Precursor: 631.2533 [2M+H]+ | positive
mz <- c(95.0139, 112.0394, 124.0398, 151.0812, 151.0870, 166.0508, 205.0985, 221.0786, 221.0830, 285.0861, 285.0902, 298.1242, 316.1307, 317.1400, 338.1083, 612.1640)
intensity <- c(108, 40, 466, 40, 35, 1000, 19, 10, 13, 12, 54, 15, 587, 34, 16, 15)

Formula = C16H17N3O4
Fragments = 316.1307 C16H18N3O4+, 166.0508 C8H8NO3+, 151.0870 C8H11N2O+, 124.0398 C6H6NO2+, 112.0394 C5H6NO2+, 95.0139 C5H3O2+
Smiles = CNC(=O)c1cccc(NC(=O)CCNC(=O)c2ccco2)c1
Name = 3-{3-[(furan-2-yl)formamido]propanamido}-N-methylbenzamide
Instrument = Bruker timsTOF Pro 2
Collision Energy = stepped 20/40/60 eV
Ccs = 231.6
